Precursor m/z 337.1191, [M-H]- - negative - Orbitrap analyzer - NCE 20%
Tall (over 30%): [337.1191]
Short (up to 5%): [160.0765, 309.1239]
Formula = C19H18N2O4
Fragments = 160.0765 C10H10NO-
Name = N-(2H-1,3-BENZODIOXOL-5-YL)-2-(3,3-DIMETHYL-2-OXO-2,3-DIHYDRO-1H-INDOL-1-YL)ACETAMIDE
Smiles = CC1(C)C(=O)N(CC(=O)Nc2ccc3c(c2)OCO3)c2ccccc21
